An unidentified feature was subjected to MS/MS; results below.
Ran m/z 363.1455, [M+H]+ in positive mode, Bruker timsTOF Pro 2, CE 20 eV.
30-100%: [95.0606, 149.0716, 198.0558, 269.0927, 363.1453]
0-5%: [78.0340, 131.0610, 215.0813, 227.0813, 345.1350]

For [M+H]+ the neutral molecule weighs 363.1455 - 1.0073 = 362.1382.
Neutral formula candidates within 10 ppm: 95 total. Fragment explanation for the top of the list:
C20H18N4O3 +0.9 ppm, 100%
C13H18N10OS -1.0 ppm, 100%
C10H16F2N10O3 +2.0 ppm, 100%
Coverage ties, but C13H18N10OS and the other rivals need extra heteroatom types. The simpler C20H18N4O3 is right (+0.9 ppm; RDBE 14).
Fragment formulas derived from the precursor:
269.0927 C15H13N2O3+, loss of C5H6N2
198.0558 C12H8NO2+, loss of C8H11N3O
149.0716 C8H9N2O+, loss of C12H10N2O2
131.0610 C8H7N2+, loss of C12H12N2O3
95.0606 C5H7N2+, loss of C15H12N2O3
Putative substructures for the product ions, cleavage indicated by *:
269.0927 *C(=O)CCNC(=O)c1ccc(Oc2cccnc2)cc1
198.0558 *C(=O)c1ccc(Oc2cccnc2)cc1
149.0716 *CCC(=O)Nc1ccccn1
95.0606 *Nc1ccccn1
So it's O=C(CCNC(=O)c1ccc(Oc2cccnc2)cc1)Nc1ccccn1, which fits C20H18N4O3.
